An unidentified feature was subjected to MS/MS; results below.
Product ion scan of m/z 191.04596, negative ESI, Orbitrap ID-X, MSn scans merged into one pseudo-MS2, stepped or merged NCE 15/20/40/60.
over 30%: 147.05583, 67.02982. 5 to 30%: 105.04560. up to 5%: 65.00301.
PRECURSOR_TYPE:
[M-H]-
Formula, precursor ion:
C9H7N2O3-
Key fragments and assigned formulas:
147.05583 C8H7N2O-; 67.02982 C3H3N2-; 65.00301 C4HO-
Which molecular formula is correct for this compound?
C9H8N2O3
Give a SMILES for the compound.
O=C(O)c1ccc(Cn2cccn2)o1
